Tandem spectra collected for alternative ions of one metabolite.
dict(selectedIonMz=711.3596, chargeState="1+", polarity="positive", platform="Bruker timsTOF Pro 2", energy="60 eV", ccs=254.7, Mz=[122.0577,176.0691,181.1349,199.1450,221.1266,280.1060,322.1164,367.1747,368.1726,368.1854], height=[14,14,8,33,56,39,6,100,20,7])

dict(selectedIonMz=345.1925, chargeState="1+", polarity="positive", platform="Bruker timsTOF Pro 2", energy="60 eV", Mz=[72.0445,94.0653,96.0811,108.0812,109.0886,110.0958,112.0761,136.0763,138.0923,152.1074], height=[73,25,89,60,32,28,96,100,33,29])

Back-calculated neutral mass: 344.1852 from 711.3596 as [2M+Na]+, 344.1852 from 345.1925 as [M+H]+.
Formula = C18H24N4O3
Fragments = from the [M+H]+ precursor, 136.0763 C8H10NO+, 112.0761 C6H10NO+, 108.0812 C7H10N+, 96.0811 C6H10N+, 72.0445 C3H6NO+
Smiles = CN(C)C(=O)CC1(O)CCCN(Cc2nc(-c3ccccc3)no2)C1
